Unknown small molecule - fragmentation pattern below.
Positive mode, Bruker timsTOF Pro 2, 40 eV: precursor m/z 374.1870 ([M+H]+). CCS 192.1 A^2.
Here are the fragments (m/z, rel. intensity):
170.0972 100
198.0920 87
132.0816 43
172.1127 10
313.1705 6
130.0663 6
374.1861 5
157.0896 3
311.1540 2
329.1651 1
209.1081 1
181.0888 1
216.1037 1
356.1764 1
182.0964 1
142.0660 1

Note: [M+H]+ assumed; M = 374.1870 - 1.0073 = 373.1797 Da.
The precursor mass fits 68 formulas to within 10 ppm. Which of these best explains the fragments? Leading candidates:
C20H24FN3O3 -1.2 ppm, 100%
C23H23N3O2 +1.9 ppm, 100%
C21H28NO3P -2.6 ppm, 100%
Fragment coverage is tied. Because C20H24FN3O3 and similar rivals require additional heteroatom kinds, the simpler C23H23N3O2 is chosen (+1.9 ppm; RDBE 14).
Formulas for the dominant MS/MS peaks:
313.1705 C22H21N2+, loss of CH3NO2
198.0920 C13H12NO+, loss of C10H12N2O
172.1127 C12H14N+, loss of C11H10N2O2
170.0972 C12H12N+, loss of C11H12N2O2
157.0896 C11H11N+, loss of C12H13N2O2
132.0816 C9H10N+, loss of C14H14N2O2
130.0663 C9H8N+, loss of C14H16N2O2
Fragment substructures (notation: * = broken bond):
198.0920 *C(=O)Cc1c(C)nc2ccccc2c1C
172.1127 *Cc1c(C)nc2ccccc2c1C
170.0972 *Cc1c(C)nc2ccccc2c1C
157.0896 *c1c(C)nc2ccccc2c1C
The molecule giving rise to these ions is Cc1nc2ccccc2c(C)c1CC(=O)N1Cc2ccccc2CC1C(N)=O (C23H23N3O2).
